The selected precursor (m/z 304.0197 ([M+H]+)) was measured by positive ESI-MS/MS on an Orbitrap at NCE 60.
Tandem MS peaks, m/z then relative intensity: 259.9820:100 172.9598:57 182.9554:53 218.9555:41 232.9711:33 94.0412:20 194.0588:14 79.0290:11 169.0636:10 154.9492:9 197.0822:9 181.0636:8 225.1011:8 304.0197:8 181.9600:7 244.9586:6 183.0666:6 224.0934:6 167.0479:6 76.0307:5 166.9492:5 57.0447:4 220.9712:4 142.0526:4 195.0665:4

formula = C12H10BrN5
groups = aniline nitrogen; benzene ring; pyrazole; pyrimidine; aryl bromide
smiles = CNc1ncnc2c1cnn2-c1cccc(Br)c1
